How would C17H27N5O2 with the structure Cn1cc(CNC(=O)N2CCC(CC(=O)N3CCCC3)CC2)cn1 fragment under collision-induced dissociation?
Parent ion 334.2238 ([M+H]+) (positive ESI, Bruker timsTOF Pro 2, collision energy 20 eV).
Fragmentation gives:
# over 30%
95.061 [C5H7N2+], 223.145 [C12H19N2O2+]
# 5 to 30%
195.150 [C11H19N2O+], 238.156 [C12H20N3O2+], 252.172 [C13H22N3O2+], 334.224 [C17H28N5O2+]
# up to 5%
291.219
